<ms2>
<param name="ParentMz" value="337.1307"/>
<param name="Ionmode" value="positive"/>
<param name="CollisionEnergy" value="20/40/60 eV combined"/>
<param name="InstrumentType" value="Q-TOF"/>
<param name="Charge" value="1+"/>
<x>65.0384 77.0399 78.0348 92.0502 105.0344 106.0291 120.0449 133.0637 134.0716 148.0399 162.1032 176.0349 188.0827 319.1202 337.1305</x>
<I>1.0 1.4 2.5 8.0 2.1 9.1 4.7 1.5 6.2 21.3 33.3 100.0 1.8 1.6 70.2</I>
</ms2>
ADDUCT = [M+H]+
DIAGNOSTIC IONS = 105.0344 = benzoyl
FORMULA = C18H16N4O3
RDBE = 13
SMILES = O=C(Nc1nc2ccccc2n1CC)c1ccc2c(c1)OCC(=O)N2
NAME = N-(1-ethyl-1H-1,3-benzodiazol-2-yl)-3-oxo-3,4-dihydro-2H-1,4-benzoxazine-7-carboxamide
